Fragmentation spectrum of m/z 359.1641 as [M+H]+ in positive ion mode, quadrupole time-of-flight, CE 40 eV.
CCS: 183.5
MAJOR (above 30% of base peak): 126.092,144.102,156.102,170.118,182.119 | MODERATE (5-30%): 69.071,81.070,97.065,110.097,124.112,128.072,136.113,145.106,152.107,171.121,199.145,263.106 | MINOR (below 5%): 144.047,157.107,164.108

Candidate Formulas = C16H26N2O5S (+1.6 ppm), C18H27ClO5 (+5.9 ppm), C16H29ClF2O2S (+6.5 ppm), C12H28FN4O3PS (-9.9 ppm); 75 CHNOPSFCl formulas within 10 ppm
Formula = C16H26N2O5S
Fragments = 144.102 C7H14NO2+, 126.092 C7H12NO+, 124.112 C8H14N+, 97.065 C6H9O+, 69.071 C5H9+
Name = 1-[(1-cyclopentanecarbonylazetidin-3-yl)sulfonyl]-2-ethylpyrrolidine-3-carboxylic acid
Smiles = CCC1C(C(=O)O)CCN1S(=O)(=O)C1CN(C(=O)C2CCCC2)C1
